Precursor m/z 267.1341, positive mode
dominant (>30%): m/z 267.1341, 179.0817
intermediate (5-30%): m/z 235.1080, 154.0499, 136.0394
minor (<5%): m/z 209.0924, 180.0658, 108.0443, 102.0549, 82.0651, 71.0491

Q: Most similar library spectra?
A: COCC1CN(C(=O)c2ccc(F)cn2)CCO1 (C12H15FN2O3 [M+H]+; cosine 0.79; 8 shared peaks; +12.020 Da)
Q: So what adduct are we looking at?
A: [M+H]+
Q: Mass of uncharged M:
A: 266.1267
Q: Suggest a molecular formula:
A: C13H18N2O4
Q: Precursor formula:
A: C13H19N2O4+
Q: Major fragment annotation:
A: 235.1080 C12H15N2O3+, 180.0658 C9H10NO3+, 179.0817 C9H11N2O2+, 136.0394 C7H6NO2+, 71.0491 C4H7O+
Q: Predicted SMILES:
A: COCC1CN(C(=O)c2ncoc2C2CC2)CCO1
Q: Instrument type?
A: Orbitrap ID-X
Q: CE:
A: NCE 15%
